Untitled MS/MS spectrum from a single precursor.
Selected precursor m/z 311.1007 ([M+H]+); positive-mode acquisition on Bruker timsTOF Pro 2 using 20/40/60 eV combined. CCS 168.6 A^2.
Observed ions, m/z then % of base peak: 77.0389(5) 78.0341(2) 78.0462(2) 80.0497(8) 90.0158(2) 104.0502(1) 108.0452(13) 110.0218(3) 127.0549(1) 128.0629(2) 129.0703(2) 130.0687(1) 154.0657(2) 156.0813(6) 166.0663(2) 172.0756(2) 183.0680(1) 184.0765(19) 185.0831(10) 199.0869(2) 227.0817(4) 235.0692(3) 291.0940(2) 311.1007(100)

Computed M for [M+H]+: 311.1007 - 1.0073 = 310.0934
formula_candidates=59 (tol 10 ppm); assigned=C15H13F3N2O2; error=+1.6 ppm; rdbe=9
Proposed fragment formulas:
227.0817 C13H11N2O2+, loss of C2H3F3
185.0831 C12H11NO+, loss of C3H3F3NO
156.0813 C11H10N+, loss of C4H4F3NO2
110.0218 C3H3F3N+, loss of C12H11NO2
80.0497 C5H6N+, loss of C10H8F3NO2
77.0389 C6H5+, loss of C9H9F3N2O2; phenyl
Our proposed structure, O=C(CC(F)(F)F)NCc1ccc(Oc2ccccc2)nc1, matches the formula C15H13F3N2O2.
